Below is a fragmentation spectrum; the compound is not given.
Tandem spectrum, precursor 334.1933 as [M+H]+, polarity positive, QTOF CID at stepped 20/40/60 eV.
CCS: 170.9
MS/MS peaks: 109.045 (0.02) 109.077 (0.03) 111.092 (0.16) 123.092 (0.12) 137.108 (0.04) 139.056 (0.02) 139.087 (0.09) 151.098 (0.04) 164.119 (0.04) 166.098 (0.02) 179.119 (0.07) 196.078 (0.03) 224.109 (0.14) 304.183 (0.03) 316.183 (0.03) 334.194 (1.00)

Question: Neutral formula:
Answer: C18H24FN3O2
Question: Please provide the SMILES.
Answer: Cc1nn(C)c(C)c1C1OCCC1NCCOc1ccc(F)cc1
